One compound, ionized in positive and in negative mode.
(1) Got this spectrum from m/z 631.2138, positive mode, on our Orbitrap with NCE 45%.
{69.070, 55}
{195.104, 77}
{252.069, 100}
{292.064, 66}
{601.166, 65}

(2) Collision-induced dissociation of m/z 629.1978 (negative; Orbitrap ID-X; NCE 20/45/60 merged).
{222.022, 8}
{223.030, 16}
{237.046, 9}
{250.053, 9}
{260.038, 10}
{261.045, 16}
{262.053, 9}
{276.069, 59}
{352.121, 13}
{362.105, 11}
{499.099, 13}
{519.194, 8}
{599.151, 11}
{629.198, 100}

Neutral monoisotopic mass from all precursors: 630.2065 from 631.2138 as [M+H]+; 630.2051 from 629.1978 as [M-H]-.
1. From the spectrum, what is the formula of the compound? C31H38N2O8S2
2. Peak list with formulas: from the [M+H]+ precursor, 601.166 C29H33N2O8S2+, 292.064 C14H14NO4S+, 252.069 C12H14NO3S+, 69.070 C5H9+
3. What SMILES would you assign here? CCN1C(=CC=CC2=[N+](CCCCCC(=O)O)c3ccc(S(=O)(=O)O)cc3C2(C)C)C(C)(C)c2cc(S(=O)(=O)[O-])ccc21
